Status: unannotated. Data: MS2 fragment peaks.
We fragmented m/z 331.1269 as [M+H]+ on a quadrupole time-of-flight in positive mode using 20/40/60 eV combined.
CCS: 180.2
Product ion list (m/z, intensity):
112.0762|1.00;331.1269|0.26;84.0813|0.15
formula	C15H17F3N2O3
smiles	CN1C(=O)CCCC1C(=O)Nc1cccc(OCC(F)(F)F)c1
name	1-methyl-6-oxo-N-[3-(2,2,2-trifluoroethoxy)phenyl]piperidine-2-carboxamide
